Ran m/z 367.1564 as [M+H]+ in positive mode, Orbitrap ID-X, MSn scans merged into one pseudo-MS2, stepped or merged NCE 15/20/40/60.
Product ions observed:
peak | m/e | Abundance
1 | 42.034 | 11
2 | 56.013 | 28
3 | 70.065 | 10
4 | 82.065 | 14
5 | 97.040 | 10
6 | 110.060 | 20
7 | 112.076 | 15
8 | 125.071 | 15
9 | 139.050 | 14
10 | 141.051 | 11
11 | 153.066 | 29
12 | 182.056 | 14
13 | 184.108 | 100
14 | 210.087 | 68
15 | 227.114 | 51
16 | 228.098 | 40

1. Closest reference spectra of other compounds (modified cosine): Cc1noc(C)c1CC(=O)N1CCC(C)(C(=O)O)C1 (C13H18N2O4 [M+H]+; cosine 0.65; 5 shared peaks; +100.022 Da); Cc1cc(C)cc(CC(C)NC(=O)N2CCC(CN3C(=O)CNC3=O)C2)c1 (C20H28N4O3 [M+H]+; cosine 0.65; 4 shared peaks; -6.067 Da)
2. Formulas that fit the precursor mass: C16H24F2O7 (+0.3 ppm), C13H24F5N2O2P (-1.2 ppm), C14H24ClF5N2O (-1.7 ppm), C17H20F2N4O3 (-3.3 ppm); 44 CHNOPSFCl formulas within 5 ppm
3. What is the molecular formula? C17H20F2N4O3
4. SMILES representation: CC(NC(=O)N1CCC2(CC1)NC(=O)N(C)C2=O)c1cccc(F)c1F
